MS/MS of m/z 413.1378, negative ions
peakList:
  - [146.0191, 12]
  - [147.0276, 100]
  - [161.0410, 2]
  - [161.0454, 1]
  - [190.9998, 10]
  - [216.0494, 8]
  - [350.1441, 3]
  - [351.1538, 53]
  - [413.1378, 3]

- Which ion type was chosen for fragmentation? [M-H]-
- Best-fit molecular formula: C22H26N2O2S2
- Precursor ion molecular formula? C22H25N2O2S2-
- For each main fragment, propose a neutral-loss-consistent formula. 351.1538 C21H23N2OS-; 216.0494 C12H10NOS-; 190.9998 C10H7S2-; 147.0276 C9H7S-; 146.0191 C9H6S-
- Give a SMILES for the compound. CCN(CCNC(=O)c1sc2ccccc2c1CS(C)=O)c1ccccc1C
- Which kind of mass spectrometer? Bruker timsTOF Pro 2
- CE: 20/40/60 eV combined
- CCS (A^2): 204.0
